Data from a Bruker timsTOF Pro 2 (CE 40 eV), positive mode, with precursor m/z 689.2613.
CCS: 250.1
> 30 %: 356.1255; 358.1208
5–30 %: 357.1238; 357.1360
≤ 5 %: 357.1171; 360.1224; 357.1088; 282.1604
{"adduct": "[2M+Na]+", "neutral_mass": "333.1356", "formula": "C16H20ClN5O"}
